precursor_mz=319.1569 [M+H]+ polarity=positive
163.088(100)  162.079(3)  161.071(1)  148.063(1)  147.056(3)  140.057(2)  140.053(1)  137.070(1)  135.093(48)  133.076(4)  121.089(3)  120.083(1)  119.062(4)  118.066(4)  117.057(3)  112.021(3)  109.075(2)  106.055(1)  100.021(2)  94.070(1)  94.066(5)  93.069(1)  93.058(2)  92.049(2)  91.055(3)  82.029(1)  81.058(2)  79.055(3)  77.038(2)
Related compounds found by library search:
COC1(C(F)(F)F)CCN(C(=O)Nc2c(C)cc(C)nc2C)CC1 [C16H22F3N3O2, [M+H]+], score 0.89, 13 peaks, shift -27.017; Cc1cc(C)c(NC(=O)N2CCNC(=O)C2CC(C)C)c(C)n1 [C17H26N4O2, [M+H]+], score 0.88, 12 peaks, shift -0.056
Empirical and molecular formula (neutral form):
C16H22N4OS
State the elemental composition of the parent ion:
C16H23N4OS+
Which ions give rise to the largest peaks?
163.088 C9H11N2O+, 135.093 C8H11N2+, 133.076 C8H9N2+, 119.062 C7H7N2+, 118.066 C8H8N+
Tentative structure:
C(=O)(Nc1c(C)cc(C)nc1C)NC(CC)c1nc(C)cs1
Proposed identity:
3-[1-(4-methyl-1,3-thiazol-2-yl)propyl]-1-(2,4,6-trimethylpyridin-3-yl)urea
MS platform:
Bruker timsTOF Pro 2
Energy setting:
60 eV
CCS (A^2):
262.4
